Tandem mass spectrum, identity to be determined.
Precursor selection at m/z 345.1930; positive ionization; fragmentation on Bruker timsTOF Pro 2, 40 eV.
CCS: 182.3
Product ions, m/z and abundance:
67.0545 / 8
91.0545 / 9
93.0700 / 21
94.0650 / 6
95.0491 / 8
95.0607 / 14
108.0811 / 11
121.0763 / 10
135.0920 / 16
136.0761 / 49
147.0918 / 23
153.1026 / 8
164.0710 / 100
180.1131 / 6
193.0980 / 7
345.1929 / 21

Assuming [M+H]+, subtracting the adduct gives 345.1930 - 1.0073 = 344.1857 Da for the neutral.
42 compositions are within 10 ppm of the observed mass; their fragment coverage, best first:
C15H25FN4O4 -0.8 ppm, 100%
C18H24N4O3 +2.6 ppm, 100%
C13H25ClN8O +5.1 ppm, 100%
C12H25N8O2P +5.6 ppm, 100%
C11H21FN10O2 +7.0 ppm, 100%
Equal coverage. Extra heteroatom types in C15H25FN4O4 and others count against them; C18H24N4O3 stands (+2.6 ppm, RDBE 9).
Peak-by-peak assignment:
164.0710 C9H10NO2+, loss of C9H15N3O
147.0918 C9H11N2+, loss of C9H14N2O3
136.0761 C8H10NO+, loss of C10H15N3O2
135.0920 C8H11N2+, loss of C10H14N2O3
121.0763 C7H9N2+, loss of C11H16N2O3
108.0811 C7H10N+, loss of C11H15N3O3
95.0607 C5H7N2+, loss of C13H18N2O3
Output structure CC(C)c1cc(C(=O)N2CC(CO)C(c3cnn(C)c3)C2)cc(O)n1, formula C18H24N4O3.
